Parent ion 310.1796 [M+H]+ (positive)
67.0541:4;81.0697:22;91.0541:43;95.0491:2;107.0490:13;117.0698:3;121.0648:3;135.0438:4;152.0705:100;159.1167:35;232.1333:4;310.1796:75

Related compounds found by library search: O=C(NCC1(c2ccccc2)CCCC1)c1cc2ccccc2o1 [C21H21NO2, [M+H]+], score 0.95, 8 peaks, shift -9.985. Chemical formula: C20H23NO2. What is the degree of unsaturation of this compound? 10. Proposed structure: c1cccc(OCC(=O)NCC2(c3ccccc3)CCCC2)c1. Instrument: Orbitrap ID-X. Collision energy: 20% (normalized).
